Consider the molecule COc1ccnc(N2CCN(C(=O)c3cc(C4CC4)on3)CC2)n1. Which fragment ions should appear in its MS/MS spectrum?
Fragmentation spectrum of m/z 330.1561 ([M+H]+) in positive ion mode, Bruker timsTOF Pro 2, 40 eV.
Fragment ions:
# 30-100%
221.1043 [C10H13N4O2+]; 179.0892; 178.0985 [C9H12N3O+]; 152.0824 [C7H10N3O+]; 136.0418; 126.0669 [C5H8N3O+]
# 5-30%
330.1567 [C16H20N5O3+]; 165.0858; 164.0826 [C8H10N3O+]; 163.0746; 150.0667 [C7H8N3O+]; 138.0669 [C6H8N3O+]; 135.0561 [C7H7N2O+]; 109.0404 [C5H5N2O+]; 96.0450 [C5H6NO+]; 83.0610 [C4H7N2+]
Collision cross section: 174.9
